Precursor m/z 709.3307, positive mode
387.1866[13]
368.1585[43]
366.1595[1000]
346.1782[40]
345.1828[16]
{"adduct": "[2M+Na]+", "formula": "C19H22FN3O2", "instrument": "Bruker timsTOF Pro 2", "collision_energy": "20 eV", "ccs": "255.0"}
